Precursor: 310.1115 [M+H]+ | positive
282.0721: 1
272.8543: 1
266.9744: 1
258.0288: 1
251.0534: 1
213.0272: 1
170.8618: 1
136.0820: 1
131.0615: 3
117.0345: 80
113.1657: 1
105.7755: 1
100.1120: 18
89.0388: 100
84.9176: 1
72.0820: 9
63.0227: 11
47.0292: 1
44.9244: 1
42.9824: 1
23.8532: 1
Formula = C15H19NO4S
Precursor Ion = C15H20NO4S+
Fragments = 117.0345 C8H5O+; 100.1120 C6H14N+; 72.0820 C4H10N+
Groups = sulfonamide, benzene ring
Smiles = CCCN(CCC)S(=O)(=O)c1ccc2oc(=O)ccc2c1
Instrument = Bruker timsTOF Pro 2
Collision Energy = 60 eV
Ccs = 168.6
